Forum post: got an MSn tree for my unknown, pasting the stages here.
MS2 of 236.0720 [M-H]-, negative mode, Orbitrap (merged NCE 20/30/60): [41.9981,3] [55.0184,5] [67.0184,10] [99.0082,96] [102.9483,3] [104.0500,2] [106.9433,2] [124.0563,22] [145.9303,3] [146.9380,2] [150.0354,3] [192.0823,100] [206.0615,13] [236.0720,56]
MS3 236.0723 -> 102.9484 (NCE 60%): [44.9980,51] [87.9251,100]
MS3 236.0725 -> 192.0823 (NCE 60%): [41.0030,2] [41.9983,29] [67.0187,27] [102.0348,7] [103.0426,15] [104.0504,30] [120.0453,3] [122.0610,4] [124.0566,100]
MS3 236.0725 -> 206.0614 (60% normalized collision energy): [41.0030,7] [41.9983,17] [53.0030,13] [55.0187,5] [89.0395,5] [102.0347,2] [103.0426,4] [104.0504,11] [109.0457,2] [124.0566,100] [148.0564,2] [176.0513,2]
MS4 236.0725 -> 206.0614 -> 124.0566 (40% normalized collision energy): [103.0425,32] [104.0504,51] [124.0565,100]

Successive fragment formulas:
C12H11FNO3- -(CO2)-> C11H11FNO-
C12H11FNO3- -(CH2O)-> C11H9FNO2- -(C4H2O2)-> C7H7FN-
FORMULA	C12H12FNO3
SMILES	Cc1ccc(N2CC(C(=O)O)CC2=O)cc1F
